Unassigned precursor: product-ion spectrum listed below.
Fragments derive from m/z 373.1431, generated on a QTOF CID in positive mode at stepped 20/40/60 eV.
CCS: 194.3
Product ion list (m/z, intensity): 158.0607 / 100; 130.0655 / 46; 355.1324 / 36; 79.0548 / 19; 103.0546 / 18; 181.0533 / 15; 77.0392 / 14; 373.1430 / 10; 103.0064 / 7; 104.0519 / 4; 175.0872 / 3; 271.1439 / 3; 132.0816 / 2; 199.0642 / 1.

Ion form [M+H]+; neutral M computed as 373.1431 - 1.0073 = 372.1358.
Taking C19H21ClN4O2 from the 106 candidates at 10 ppm (+1.4 ppm error, RDBE 11).
The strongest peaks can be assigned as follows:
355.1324 C19H20ClN4O+, loss of water (H2O)
181.0533 C9H10ClN2+, loss of C10H12N2O2
175.0872 C10H11N2O+, loss of C9H11ClN2O
158.0607 C10H8NO+, loss of C9H14ClN3O
130.0655 C9H8N+, loss of C10H14ClN3O2
103.0546 C8H7+, loss of C11H15ClN4O2
103.0064 C3H4ClN2+, loss of C16H18N2O2
79.0548 C6H7+, loss of C13H15ClN4O2
77.0392 C6H5+, loss of C13H17ClN4O2; phenyl
Fragment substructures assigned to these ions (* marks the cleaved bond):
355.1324 *C1CC(Cn2cc(Cl)cn2)CC1NC(=O)c1c(C)cc(C#N)cc1C
181.0533 *C1CC(Cn2cc(Cl)cn2)CC1*
175.0872 *NC(=O)c1c(C)cc(C#N)cc1C
158.0607 *C(=O)c1c(C)cc(C#N)cc1C
Pretty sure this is Cc1cc(C#N)cc(C)c1C(=O)NC1CC(Cn2cc(Cl)cn2)CC1O - formula checks out as C19H21ClN4O2.
